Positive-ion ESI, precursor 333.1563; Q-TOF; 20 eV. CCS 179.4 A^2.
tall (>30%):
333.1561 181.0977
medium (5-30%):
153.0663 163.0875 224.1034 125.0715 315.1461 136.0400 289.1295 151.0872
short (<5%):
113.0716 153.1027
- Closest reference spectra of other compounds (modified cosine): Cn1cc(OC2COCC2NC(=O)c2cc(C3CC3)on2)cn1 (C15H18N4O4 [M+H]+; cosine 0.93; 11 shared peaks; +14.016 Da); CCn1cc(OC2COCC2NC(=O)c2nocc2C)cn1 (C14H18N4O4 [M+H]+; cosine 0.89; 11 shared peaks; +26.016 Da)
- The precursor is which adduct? [M+H]+
- Write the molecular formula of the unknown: C16H20N4O4
- Can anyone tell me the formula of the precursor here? C16H21N4O4+
- Assign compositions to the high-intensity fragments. 315.1461 C16H19N4O3+, 289.1295 C14H17N4O3+, 224.1034 C10H14N3O3+, 181.0977 C9H13N2O2+, 163.0875 C9H11N2O+, 153.0663 C7H9N2O2+, 136.0400 C7H6NO2+, 125.0715 C6H9N2O+
- Losses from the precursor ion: H2O (water) to 315.1461
- What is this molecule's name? 5-cyclopropyl-N-[(3S,4S)-4-[(1-ethyl-1H-pyrazol-4-yl)oxy]oxolan-3-yl]-1,2-oxazole-3-carboxamide
- Structure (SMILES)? CCn1cc(OC2COCC2NC(=O)c2cc(C3CC3)on2)cn1
